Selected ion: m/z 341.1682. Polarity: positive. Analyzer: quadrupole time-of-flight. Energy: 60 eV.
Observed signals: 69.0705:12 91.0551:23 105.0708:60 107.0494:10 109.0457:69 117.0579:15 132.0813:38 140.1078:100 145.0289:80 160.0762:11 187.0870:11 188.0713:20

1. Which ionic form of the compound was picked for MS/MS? [M+H]+
2. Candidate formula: C17H22F2N2O3
3. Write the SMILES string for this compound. O=C(Cc1ccccc1OC(F)F)NCCNC(=O)C1CCCC1
